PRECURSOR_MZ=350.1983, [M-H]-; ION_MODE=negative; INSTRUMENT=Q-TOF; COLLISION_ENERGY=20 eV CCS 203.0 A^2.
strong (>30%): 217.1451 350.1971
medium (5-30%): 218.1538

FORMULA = C20H25N5O
SMILES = Cc1cnccc1CC(=O)N1CC(c2nc(C3CC3)n[nH]2)C(C2CC2)C1
